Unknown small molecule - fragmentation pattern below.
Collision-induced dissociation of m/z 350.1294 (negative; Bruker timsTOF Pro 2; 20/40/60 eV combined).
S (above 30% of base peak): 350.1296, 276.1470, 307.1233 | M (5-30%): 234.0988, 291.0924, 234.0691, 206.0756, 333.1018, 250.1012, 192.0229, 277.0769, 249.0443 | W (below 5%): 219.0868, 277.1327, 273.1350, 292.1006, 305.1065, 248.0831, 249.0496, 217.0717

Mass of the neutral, [M-H]- basis: 350.1294 + 1.0073 = 351.1367 Da
Mass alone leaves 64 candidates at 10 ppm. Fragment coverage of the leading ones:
C15H21N5O3S +0.5 ppm, 99%
C17H22ClN3O3 +4.9 ppm, 97%
C16H22N3O4P +5.4 ppm, 97%
Anyone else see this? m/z 217.0717 fits C10H9N4O2- from C15H21N5O3S but nothing from C17H22ClN3O3.
Result: C15H21N5O3S explains the most MS/MS signal at +0.5 ppm, RDBE 8.
Breaking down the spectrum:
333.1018 C15H17N4O3S-, loss of ammonia (H3N)
307.1233 C14H19N4O2S-, loss of isocyanic acid (CHNO)
291.0924 C13H15N4O2S-, loss of C2H5NO
277.0769 C12H13N4O2S-, loss of C3H7NO
249.0443 C10H9N4O2S-, loss of C5H11NO
Substructures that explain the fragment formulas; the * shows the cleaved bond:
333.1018 *C(=O)CSc1nc(C(C)C)nc2c1c(=O)n(C)c(=O)n2CCC
307.1233 *CSc1nc(C(C)C)nc2c1c(=O)n(C)c(=O)n2CCC
291.0924 *Sc1nc(C(C)C)nc2c1c(=O)n(C)c(=O)n2CCC
Record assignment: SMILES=CCCn1c(=O)n(C)c(=O)c2c(SCC(N)=O)nc(C(C)C)nc21; formula=C15H21N5O3S
